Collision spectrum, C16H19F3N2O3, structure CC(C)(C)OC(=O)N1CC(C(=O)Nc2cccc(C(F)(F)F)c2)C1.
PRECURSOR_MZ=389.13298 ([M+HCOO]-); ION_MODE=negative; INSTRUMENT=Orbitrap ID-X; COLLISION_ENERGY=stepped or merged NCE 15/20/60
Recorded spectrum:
41.99802 [14]
160.03716 [11]
214.04761 [38]
243.07405 [41]
343.12739 [100]
